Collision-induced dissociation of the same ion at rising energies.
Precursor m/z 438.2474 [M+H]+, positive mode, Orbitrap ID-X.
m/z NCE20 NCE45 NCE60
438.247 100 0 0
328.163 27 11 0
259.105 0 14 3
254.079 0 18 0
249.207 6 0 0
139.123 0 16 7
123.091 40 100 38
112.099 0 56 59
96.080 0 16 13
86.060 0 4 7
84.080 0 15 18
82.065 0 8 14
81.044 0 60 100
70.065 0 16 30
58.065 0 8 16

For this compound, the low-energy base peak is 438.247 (C22H31F3N5O+) and the high-energy base peak is 81.044 (C4H5N2+).
{"formula": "C22H30F3N5O", "smiles": "CC(C(=O)Nc1ccccc1C(F)(F)F)N1CCCN(Cc2nccn2C(C)C)CC1"}
